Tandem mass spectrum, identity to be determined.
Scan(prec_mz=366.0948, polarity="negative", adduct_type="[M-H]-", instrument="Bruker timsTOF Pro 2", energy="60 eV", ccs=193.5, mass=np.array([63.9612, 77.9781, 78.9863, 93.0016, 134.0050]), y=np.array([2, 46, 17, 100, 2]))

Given [M-H]-, one obtains M = 366.0948 + 1.0073 = 367.1021 Da.
For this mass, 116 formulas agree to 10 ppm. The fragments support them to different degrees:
C12H17F3N5O3P -0.1 ppm, 99%
C14H23FNO5PS +0.6 ppm, 100%
C16H21N3O3S2 -1.0 ppm, 100%
C10H22N7O2PS2 +1.8 ppm, 100%
C13H19F2N3O5S +2.0 ppm, 100%
Tied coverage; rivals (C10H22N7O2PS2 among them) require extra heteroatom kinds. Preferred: C16H21N3O3S2, -1.0 ppm, RDBE 8.
Fragment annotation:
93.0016 C2H5O2S-, loss of C14H15N3OS
78.9863 CH3O2S-, loss of C15H17N3OS
77.9781 CH2O2S-, loss of C15H18N3OS
Annotated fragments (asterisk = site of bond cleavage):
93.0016 *CS(C)(=O)=O
78.9863 *S(C)(=O)=O
77.9781 *S(C)(=O)=O
Output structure CS(=O)(=O)CCNC(=O)N1CCC(c2nc3ccccc3s2)CC1, formula C16H21N3O3S2.
